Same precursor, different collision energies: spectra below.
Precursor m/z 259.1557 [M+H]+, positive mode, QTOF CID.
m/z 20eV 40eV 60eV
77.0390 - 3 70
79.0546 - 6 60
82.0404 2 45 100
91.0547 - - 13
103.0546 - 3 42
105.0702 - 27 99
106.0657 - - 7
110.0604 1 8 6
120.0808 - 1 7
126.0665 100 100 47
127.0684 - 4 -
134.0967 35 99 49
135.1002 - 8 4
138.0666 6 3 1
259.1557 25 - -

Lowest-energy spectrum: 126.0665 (C5H8N3O+) on top. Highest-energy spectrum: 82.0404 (C3H4N3+) on top.
fragments	134.0967 C9H12N+, 126.0665 C5H8N3O+, 105.0702 C8H9+, 103.0546 C8H7+, 91.0547 C7H7+, 82.0404 C3H4N3+, 77.0390 C6H5+
formula	C14H18N4O
smiles	Cc1cccc(C)c1NCc1nnc2n1CCOC2
name	2,6-dimethyl-N-({5H,6H,8H-[1,2,4]triazolo[3,4-c][1,4]oxazin-3-yl}methyl)aniline
